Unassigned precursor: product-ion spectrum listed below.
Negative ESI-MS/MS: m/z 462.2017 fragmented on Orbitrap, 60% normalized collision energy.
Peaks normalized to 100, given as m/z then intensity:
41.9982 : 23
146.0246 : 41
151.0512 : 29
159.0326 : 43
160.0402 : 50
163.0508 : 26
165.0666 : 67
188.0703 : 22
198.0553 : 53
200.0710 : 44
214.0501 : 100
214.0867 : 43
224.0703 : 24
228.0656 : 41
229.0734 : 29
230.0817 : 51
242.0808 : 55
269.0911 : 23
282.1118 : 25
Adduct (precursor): [M-H]-
Which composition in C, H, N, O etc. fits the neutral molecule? C26H29N3O5
Class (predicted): 1-benzopyrans
Predicted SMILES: c12ccc3c(c1[N+]([O-])=C1C2(O)CC24NC(=O)C5(CCCN5C2=O)CC4C1(C)C)C=CC(C)(C)O3
Molecule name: (-)-Notoamide U
